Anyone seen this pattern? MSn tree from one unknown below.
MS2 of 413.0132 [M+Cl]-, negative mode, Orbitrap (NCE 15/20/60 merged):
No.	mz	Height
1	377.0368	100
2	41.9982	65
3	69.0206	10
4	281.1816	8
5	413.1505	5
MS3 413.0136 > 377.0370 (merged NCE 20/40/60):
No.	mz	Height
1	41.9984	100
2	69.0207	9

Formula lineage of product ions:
C14H15BrClN6O2- -(ClH)-> C14H14BrN6O2-
- What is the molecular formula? C14H15BrN6O2
- Proposed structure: CC(C)C(Oc1ccc(Br)cc1)c1noc(Cn2cnnn2)n1
